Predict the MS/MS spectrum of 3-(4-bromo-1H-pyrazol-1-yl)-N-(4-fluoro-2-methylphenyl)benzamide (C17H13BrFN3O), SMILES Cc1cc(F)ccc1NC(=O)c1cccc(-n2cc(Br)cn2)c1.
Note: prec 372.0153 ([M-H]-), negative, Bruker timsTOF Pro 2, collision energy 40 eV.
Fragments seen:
144.9399 / 100 (C3H2BrN2-)
220.9724 / 89 (C9H6BrN2-)
78.9196 / 57 (Br-)
150.0358 / 33 (C8H5FNO-)
372.0157 / 18 (C17H12BrFN3O-)
193.9608 / 11
354.0058 / 9 (C17H10BrFN3-)
345.0024 / 4
169.9616 / 2
CCS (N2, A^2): 181.0
